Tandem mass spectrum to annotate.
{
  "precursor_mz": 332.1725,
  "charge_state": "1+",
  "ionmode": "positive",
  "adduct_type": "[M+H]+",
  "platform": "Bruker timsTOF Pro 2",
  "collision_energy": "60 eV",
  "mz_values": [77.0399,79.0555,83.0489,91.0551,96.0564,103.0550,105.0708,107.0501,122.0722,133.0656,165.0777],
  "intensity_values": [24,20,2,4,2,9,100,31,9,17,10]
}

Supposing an [M+H]+ ion, M works out to 332.1725 - 1.0073 = 331.1652 Da.
Against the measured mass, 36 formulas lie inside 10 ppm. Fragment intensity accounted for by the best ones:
C13H22FN5O4 -1.1 ppm, 100%
C16H21N5O3 +2.4 ppm, 100%
C14H26N3O4P -2.6 ppm, 100%
C11H22ClN9O +5.0 ppm, 100%
C10H22N9O2P +5.5 ppm, 100%
Rather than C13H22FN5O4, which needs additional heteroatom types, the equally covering C16H21N5O3 is selected (+2.4 ppm, RDBE 9).
Assign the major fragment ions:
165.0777 C7H9N4O+, loss of C9H13NO2
133.0656 C9H9O+, loss of C7H13N5O2
122.0722 C6H8N3+, loss of C10H14N2O3
107.0501 C7H7O+, loss of C9H15N5O2
105.0708 C8H9+, loss of C8H13N5O3
103.0550 C8H7+, loss of C8H15N5O3
91.0551 C7H7+, loss of C9H15N5O3; benzyl/tropylium
79.0555 C6H7+, loss of C10H15N5O3
77.0399 C6H5+, loss of C10H17N5O3; phenyl
Matched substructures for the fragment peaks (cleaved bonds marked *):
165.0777 *C(=O)NC1CCc2ncnn2C1
133.0656 *CCOc1ccccc1C*
122.0722 *C1CCc2ncnn2C1
91.0551 *Cc1ccccc1*
Best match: O=C(NCc1ccccc1OCCO)NC1CCc2ncnn2C1 [C16H21N5O3]
